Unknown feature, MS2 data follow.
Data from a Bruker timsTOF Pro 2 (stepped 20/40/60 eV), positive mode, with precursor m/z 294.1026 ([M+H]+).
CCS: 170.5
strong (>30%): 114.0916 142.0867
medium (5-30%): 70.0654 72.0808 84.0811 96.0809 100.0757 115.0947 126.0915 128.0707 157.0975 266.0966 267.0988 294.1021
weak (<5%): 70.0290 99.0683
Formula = C12H15N5O2S
Smiles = CC1CN(C(=O)Cn2nnc(-c3cccs3)n2)CCO1
